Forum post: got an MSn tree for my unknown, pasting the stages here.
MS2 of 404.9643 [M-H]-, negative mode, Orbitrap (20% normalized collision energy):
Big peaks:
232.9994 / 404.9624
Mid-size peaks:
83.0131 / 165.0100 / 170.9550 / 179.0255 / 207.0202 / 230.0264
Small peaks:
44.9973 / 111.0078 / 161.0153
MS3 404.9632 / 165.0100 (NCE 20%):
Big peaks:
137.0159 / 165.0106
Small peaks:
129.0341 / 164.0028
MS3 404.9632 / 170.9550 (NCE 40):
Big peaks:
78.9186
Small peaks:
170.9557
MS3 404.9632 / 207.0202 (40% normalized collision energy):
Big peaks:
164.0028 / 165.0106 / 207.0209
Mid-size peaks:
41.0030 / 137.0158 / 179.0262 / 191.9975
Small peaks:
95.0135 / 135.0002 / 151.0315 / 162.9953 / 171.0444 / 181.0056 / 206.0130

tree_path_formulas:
C17H11BrClN2O3-, minus C7H10BrClO2 gives C10HN2O-
C17H11BrClN2O3-, minus C12H7ClO3 gives C5H4BrN2-
Question: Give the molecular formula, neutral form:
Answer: C17H12BrClN2O3
Question: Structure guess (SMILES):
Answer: CC(=O)C1=C(O)C(=O)N(c2ccc(Br)cn2)C1c1ccc(Cl)cc1
Question: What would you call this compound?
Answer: 4-acetyl-1-(5-bromo-2-pyridinyl)-5-(4-chlorophenyl)-3-hydroxy-1,5-dihydro-2H-pyrrol-2-one
